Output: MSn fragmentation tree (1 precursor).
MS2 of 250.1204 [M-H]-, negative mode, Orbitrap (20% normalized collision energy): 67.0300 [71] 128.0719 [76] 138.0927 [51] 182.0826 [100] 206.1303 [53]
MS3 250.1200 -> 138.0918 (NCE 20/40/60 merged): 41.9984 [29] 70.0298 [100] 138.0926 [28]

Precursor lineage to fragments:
C12H16N3O3- -(C4H4N2O2)-> C8H12NO-
{"formula": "C12H17N3O3", "smiles": "c1cnn(CCC(=O)N2CCCC2CC(=O)O)c1"}
